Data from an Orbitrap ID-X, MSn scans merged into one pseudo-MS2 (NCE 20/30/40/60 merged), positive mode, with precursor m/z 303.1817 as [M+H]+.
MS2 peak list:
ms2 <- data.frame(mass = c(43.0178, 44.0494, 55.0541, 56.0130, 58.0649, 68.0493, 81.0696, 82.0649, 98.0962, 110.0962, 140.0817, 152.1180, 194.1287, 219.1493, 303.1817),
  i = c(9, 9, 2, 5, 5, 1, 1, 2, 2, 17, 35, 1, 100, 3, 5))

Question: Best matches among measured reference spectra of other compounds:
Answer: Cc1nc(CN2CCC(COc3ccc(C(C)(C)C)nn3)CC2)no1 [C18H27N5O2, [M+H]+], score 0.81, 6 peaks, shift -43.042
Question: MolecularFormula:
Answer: C16H22N4O2
Question: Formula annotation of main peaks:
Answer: 194.1287 C10H16N3O+, 140.0817 C6H10N3O+, 110.0962 C7H12N+
Question: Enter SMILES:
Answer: Cc1cccc(OCC2CCCN(Cc3noc(C)n3)C2)n1
